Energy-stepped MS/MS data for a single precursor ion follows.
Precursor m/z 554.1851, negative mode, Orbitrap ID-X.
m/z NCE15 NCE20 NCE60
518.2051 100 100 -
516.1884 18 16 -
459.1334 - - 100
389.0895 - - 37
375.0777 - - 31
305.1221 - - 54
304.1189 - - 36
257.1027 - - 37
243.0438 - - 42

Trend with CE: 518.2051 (C27H29ClN7O2-) dominant early, 459.1334 (C24H20ClN6O2-) dominant late.
ADDUCT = [M+Cl]-
FRAGMENTS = 518.2051 C27H29ClN7O2-, 459.1334 C24H20ClN6O2-, 243.0438 C12H8ClN4-
FORMULA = C27H30ClN7O2
SMILES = C=CC(=O)Nc1cc(Nc2ncc(Cl)c(-c3c[nH]c4ccccc34)n2)c(OC)cc1N(C)CCN(C)C
NAME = Mutant EGFR inhibitor
